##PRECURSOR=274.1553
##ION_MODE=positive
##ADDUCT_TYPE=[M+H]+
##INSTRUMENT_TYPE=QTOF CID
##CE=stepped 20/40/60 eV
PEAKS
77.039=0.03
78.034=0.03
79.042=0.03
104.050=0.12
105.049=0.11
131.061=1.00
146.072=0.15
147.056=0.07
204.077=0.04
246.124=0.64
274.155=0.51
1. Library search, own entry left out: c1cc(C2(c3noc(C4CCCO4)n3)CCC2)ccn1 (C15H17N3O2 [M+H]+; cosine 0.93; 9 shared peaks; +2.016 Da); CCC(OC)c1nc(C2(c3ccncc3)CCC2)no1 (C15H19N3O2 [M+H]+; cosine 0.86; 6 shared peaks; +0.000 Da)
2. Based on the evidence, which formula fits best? C15H19N3O2
3. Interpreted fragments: 246.124 C13H16N3O2+, 147.056 C8H7N2O+, 146.072 C8H8N3+, 131.061 C8H7N2+, 104.050 C7H6N+
4. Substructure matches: pyridine
5. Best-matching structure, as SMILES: CC(C)OCc1nc(C2(c3ccncc3)CCC2)no1
